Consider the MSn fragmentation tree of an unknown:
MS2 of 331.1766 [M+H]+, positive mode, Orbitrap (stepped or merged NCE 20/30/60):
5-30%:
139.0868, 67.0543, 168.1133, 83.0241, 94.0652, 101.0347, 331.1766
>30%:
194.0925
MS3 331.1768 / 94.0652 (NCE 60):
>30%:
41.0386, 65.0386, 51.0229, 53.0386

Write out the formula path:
C17H23N4O3+, minus C11H15N3O3 gives C6H8N+
What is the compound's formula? C17H22N4O3. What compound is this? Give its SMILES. CCOc1ccc(NC(=O)N2CCCC(c3nnc(C)o3)C2)cc1.
